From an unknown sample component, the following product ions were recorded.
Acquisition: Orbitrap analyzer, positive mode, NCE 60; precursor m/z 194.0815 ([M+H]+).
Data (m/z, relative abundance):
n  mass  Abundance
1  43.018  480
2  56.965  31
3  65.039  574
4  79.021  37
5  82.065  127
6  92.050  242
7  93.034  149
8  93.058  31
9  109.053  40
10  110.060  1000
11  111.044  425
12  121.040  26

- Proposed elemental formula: C10H11NO3
- SMILES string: CC(=O)Nc1ccc(OC(C)=O)cc1
- Any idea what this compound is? Diacetamate
